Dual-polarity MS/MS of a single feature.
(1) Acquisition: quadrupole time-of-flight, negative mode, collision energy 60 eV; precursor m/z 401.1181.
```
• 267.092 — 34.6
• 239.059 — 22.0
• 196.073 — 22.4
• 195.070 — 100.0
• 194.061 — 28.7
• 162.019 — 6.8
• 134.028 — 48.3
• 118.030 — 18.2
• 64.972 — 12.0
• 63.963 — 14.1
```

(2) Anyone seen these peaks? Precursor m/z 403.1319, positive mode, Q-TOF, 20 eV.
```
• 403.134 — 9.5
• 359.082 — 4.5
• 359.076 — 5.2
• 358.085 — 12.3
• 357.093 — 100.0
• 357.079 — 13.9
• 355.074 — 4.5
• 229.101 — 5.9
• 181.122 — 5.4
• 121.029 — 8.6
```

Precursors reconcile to 402.1254 from 401.1181 as [M-H]-, 402.1246 from 403.1319 as [M+H]+.
- Write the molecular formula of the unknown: C20H22N2O5S
- Assign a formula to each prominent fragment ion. from the [M+H]+ precursor, 359.082 C18H17NO5S+; 357.093 C18H17N2O4S+; 355.074 C18H15N2O4S+; 121.029 C7H5O2+
- Output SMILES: CCOC(=O)c1ccc(NC(=O)c2cccc(S(=O)(=O)N3CCCC3)c2)cc1
- Best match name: ethyl 4-[3-(pyrrolidine-1-sulfonyl)benzamido]benzoate
